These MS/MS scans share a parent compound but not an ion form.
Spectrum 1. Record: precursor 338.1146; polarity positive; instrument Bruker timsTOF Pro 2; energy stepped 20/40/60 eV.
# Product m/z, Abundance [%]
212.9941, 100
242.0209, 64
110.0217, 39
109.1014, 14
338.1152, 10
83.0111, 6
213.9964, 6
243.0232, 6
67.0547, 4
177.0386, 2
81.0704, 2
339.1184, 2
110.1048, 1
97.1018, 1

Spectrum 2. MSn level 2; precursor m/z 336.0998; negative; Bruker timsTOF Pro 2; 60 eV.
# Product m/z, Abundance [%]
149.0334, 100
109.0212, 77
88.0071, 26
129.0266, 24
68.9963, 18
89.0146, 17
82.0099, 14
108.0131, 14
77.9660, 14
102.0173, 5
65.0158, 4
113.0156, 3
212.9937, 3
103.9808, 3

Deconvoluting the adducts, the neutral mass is 337.1073 from 338.1146 as [M+H]+; 337.1071 from 336.0998 as [M-H]-.
Based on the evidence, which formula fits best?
C13H18F3N3O2S
Fragment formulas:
from the [M-H]- precursor, 149.0334 C5H4F3N2-, 129.0266 C5H3F2N2-, 109.0212 C5H2FN2-, 108.0131 C2H6NO2S-, 68.9963 CF3-
Structural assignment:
C1CC=C(CCNS(=O)(=O)c2cnn(CC(F)(F)F)c2)CC1
